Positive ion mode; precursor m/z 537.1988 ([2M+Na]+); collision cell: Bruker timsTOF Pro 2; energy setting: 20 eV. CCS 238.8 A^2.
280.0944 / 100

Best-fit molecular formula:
C15H15NO3
IHD?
9
